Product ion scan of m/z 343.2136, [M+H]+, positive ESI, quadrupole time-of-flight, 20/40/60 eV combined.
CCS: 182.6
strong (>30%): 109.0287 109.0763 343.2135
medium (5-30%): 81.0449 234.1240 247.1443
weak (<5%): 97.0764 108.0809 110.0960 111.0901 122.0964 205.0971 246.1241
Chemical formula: C19H26N4O2
Report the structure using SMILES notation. CCn1ccnc1CN(C(=O)c1ccoc1C)C1CC12CCNCC2
